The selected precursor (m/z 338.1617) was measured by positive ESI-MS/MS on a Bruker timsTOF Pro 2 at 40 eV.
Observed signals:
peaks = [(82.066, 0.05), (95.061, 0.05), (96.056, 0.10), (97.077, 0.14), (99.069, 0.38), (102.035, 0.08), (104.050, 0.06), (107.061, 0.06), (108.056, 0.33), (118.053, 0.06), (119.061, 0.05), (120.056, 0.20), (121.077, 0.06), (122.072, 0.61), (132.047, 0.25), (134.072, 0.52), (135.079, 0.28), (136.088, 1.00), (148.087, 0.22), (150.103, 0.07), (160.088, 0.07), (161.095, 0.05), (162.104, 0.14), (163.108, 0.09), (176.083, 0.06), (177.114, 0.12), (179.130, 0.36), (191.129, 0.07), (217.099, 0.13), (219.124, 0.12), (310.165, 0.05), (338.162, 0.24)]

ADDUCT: [M+H]+
NEUTRAL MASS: 337.1539
PRECURSOR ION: C18H20N5O2+
FRAGMENTS: 136.088 C7H10N3+; 134.072 C7H8N3+; 122.072 C6H8N3+
FORMULA: C18H19N5O2
RDBE: 12
GROUPS: amide; aniline nitrogen; nitrile; benzene ring
NAME: 4-{2-oxo-2-[4-(pyridazin-3-yl)-1,4-diazepan-1-yl]ethoxy}benzonitrile
SMILES: N#Cc1ccc(OCC(=O)N2CCCN(c3cccnn3)CC2)cc1
